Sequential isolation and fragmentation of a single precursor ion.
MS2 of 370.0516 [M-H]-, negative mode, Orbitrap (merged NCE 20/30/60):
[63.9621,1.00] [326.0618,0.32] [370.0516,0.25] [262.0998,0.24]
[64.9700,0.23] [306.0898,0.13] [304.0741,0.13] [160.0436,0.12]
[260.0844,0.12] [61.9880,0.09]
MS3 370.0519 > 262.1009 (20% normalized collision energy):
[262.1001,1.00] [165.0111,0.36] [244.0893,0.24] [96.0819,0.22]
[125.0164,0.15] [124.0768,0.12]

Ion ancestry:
C16H17ClNO5S- -(CO4S)-> C15H17ClNO-
- State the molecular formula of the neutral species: C16H18ClNO5S
- Assigned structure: O=C(O)C1CCS(=O)(=O)C12CN(C(=O)CCc1ccccc1Cl)C2
